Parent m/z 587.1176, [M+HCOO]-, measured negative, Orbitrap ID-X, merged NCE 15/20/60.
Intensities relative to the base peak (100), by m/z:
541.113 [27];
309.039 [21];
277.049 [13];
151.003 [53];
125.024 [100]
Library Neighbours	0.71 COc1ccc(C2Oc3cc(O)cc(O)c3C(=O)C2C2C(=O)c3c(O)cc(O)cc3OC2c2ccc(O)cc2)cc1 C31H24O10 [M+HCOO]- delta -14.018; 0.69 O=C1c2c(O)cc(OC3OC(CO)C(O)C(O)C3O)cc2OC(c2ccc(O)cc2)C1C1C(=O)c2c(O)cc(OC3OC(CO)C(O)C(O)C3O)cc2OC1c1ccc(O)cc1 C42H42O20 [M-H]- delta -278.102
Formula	C30H22O10
Class	Biflavonoids and polyflavonoids
Np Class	Shikimates and Phenylpropanoids; Flavonoids
Smiles	O=C1c2c(O)cc(O)cc2OC(c2ccc(O)cc2)C1C1C(=O)c2c(O)cc(O)cc2OC1c1ccc(O)cc1
Main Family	Thymelaeaceae
